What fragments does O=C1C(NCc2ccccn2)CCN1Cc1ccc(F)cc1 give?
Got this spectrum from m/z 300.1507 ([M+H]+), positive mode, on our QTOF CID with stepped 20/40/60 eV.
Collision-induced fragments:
       mz      Int.
   92.050        36
  109.045        86
  135.092        66
  300.151       100
CCS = 169.7
